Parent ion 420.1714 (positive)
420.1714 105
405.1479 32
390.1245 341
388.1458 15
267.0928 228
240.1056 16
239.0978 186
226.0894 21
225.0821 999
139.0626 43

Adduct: [M+H]+
Neutral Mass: 419.1645
Candidate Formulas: C24H22FN3O3 (-0.9 ppm), C19H31ClFN3S2 (+2.2 ppm), C24H25ClF3N (+3.2 ppm); 74 CHNOPSFCl formulas within 5 ppm
Formula: C24H22FN3O3
Fragments: 390.1245 C22H17FN3O3+; 267.0928 C16H12FN2O+; 225.0821 C14H10FN2+
Smiles: O(C)c1ccc(OC)c(NC(=O)CCc2c(-c3ccc(F)cc3)nc3ccccn23)c1
Instrument: Orbitrap ID-X
Collision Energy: NCE 45
